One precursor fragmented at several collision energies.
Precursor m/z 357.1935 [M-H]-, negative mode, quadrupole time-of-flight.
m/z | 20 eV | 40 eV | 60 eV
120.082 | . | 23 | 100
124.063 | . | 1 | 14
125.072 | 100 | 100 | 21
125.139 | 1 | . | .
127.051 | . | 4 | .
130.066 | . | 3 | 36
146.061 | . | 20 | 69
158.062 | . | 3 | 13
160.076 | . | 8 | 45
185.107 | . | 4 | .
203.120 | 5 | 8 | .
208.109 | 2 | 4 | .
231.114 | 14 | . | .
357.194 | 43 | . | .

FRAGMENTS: 231.114 C13H15N2O2-; 125.072 C6H9N2O-
FORMULA: C19H26N4O3
SMILES: Cc1cccc(NC(=O)CN(C)CC(=O)Nc2cc(C(C)C)no2)c1C
